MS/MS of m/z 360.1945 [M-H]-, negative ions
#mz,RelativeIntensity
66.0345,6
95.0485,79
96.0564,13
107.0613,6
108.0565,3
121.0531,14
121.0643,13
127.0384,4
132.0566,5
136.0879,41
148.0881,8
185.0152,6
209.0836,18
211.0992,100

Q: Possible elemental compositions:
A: C22H26F3N (+0.1 ppm), C20H23N7 (+0.8 ppm), C16H28FN3O5 (+1.3 ppm), C14H30F3N3O2S (+1.9 ppm), C11H29ClFN7O3 (+3.7 ppm); 18 CHNOPSFCl formulas within 5 ppm
Q: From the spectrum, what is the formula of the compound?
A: C20H23N7
Q: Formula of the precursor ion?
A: C20H22N7-
Q: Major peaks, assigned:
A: 211.0992 C12H11N4-; 209.0836 C12H9N4-; 148.0881 C8H10N3-; 136.0879 C7H10N3-; 121.0643 C6H7N3-; 107.0613 C6H7N2-; 96.0564 C4H6N3-; 95.0485 C4H5N3-
Q: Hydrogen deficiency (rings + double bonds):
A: 13
Q: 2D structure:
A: c1ncccc1-c1nc2c(c(N3CCCC(c4n[nH]c(C)n4)C3)n1)CCC2
Q: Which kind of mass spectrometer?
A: Orbitrap ID-X
Q: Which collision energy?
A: NCE 60%
